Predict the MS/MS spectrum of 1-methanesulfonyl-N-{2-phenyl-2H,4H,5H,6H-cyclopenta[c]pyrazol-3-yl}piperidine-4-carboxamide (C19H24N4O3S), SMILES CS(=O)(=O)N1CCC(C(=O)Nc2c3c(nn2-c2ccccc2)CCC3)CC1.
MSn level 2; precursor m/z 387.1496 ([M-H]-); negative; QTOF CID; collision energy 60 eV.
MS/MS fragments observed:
63.963	93	O2S-
78.974	402	HNO2S-
78.986	152	CH3O2S-
92.050	30	C6H6N-
93.998	999	CH4NO2S-
117.046	86
197.095	46
198.104	283	C12H12N3-
252.115	43	C15H14N3O-
307.157	55	C18H19N4O-
309.173	402	C18H21N4O-
310.172	59
Ion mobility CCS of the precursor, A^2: 194.7
